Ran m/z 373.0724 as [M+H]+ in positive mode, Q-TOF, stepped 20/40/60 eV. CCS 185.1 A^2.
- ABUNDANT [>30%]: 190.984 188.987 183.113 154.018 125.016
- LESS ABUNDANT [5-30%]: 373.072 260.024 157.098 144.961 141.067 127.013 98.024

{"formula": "C16H18Cl2N2O4", "precursor_ion": "C16H19Cl2N2O4+", "rdbe": "8", "name": "2-(2,4-dichlorophenoxy)-N-[2,5-dioxo-1-(propan-2-yl)pyrrolidin-3-yl]propanamide", "smiles": "O=C1CC(NC(=O)C(C)Oc2ccc(Cl)cc2Cl)C(=O)N1C(C)C"}
